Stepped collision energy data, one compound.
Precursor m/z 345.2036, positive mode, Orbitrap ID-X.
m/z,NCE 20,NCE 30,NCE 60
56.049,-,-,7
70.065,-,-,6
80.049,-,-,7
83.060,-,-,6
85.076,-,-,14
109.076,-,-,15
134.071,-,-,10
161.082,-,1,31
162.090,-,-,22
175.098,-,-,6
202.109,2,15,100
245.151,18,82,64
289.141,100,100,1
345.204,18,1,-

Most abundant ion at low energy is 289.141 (C13H17N6O2+); at high energy it is 202.109 (C10H12N5+).
Question: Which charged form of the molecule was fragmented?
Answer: [M+H]+
Question: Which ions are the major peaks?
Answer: 289.141 C13H17N6O2+, 245.151 C12H17N6+, 202.109 C10H12N5+, 162.090 C8H10N4+, 161.082 C8H9N4+, 109.076 C6H9N2+, 85.076 C4H9N2+
Question: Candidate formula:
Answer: C17H24N6O2
Question: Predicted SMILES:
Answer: n1cc(-c2cnn(C)c2)nc(N2CCN(C(=O)OC(C)(C)C)CC2)c1
